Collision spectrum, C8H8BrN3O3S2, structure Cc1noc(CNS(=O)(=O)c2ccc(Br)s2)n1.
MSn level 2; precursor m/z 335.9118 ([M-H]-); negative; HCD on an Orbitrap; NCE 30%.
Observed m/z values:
41.9981:100 61.9878:29 160.9060:9 335.9113:6 80.9799:5 64.9697:3 224.8679:3
